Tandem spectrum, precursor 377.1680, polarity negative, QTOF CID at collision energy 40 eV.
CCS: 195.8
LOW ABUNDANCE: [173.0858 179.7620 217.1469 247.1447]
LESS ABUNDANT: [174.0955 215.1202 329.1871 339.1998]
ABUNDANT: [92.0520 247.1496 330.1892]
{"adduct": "[M-H]-", "neutral_mass": "378.1755", "candidate_formulas": "C20H24F2N2O3 (-0.6 ppm), C17H25F3N2O4 (-3.6 ppm), C13H29F2N2O6P (+5.7 ppm); 79 CHNOPSFCl formulas within 10 ppm", "formula": "C20H24F2N2O3", "fragments": "217.1469 C14H19NO-, 215.1202 C10H16FN2O2-, 92.0520 C3H7FNO-", "smiles": "CCc1oc2ccccc2c1CC(=O)N1CCCCC1C(=O)NCC(F)F"}
